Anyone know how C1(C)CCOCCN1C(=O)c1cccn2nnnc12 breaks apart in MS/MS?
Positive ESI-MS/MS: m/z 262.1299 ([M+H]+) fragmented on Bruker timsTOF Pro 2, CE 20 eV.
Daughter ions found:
91.030 15
93.045 15
114.092 7 C6H12NO+
119.025 17
121.040 100
136.051 10
147.030 17 C6H3N4O+
147.092 19
162.067 79
180.077 54
234.125 32
262.131 16 C12H16N5O2+
